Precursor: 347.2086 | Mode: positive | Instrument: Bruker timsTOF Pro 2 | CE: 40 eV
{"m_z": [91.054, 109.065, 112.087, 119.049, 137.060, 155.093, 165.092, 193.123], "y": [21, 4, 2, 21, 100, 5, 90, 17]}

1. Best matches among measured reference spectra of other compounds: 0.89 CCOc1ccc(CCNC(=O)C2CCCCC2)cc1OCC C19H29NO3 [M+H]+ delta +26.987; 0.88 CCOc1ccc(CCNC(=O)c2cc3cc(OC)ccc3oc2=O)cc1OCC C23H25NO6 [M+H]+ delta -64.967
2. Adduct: [M+H]+
3. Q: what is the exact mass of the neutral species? 346.2005
4. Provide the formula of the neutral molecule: C18H26N4O3
5. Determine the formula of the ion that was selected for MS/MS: C18H27N4O3+
6. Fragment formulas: 165.092 C10H13O2+; 137.060 C8H9O2+; 91.054 C7H7+
7. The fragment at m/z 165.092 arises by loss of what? C8H14N4O
8. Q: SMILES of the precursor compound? CCOc1ccc(C(C)NC(=O)c2c(C)nn(C)c2N)cc1OCC
